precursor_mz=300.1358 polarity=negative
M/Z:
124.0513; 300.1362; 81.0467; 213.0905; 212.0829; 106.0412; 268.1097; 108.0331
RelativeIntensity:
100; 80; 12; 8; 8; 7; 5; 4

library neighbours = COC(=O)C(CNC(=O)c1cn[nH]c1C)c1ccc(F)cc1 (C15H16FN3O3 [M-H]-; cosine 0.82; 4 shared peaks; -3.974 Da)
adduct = [M-H]-
neutral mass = 301.1426
formula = C16H19N3O3
precursor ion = C16H18N3O3-
name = methyl 2-methyl-3-[(5-methyl-1H-pyrazol-4-yl)formamido]-3-phenylpropanoate
smiles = COC(=O)C(C)C(NC(=O)c1cn[nH]c1C)c1ccccc1
instrument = Bruker timsTOF Pro 2
collision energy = 20 eV
ccs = 178.1
